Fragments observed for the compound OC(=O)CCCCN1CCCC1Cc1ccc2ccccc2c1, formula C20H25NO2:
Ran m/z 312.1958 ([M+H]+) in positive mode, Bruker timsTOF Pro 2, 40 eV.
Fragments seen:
| Peak m/z | intensity | Ion |
| ---: | ---: | ---: |
| 70.0662 | 0.26 | C4H8N+ |
| 83.0500 | 0.12 | C5H7O+ |
| 84.0817 | 0.23 | C5H10N+ |
| 101.0606 | 0.25 | C5H9O2+ |
| 112.0759 | 0.06 | C6H10NO+ |
| 141.0703 | 0.90 | C11H9+ |
| 153.0706 | 0.05 | C12H9+ |
| 165.0709 | 0.08 | C13H9+ |
| 166.0779 | 0.04 | C13H10+ |
| 167.0861 | 0.12 | C13H11+ |
| 170.1183 | 1.00 | C9H16NO2+ |
| 180.0939 | 0.05 | C14H12+ |
CCS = 168.0
